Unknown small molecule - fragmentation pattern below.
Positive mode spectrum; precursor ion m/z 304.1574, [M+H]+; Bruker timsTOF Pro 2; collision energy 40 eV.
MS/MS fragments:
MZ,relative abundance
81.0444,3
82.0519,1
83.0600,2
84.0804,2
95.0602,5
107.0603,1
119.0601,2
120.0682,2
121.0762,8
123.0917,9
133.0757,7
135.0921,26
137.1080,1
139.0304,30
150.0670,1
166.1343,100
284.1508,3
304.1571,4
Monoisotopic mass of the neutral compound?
303.1495
Determine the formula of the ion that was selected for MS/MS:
C15H19FN5O+
Fragment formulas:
166.1343 C9H16N3+, 139.0304 C6H4FN2O+, 135.0921 C8H11N2+
m/z 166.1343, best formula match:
C9H16N3+
Assign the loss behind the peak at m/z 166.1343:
C6H3FN2O
Elemental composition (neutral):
C15H18FN5O
What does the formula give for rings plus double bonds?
9
Which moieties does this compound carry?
urea; pyridine; imidazole; aryl fluoride
Write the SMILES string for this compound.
CN(CC1CCc2nccn2C1)C(=O)Nc1ccncc1F
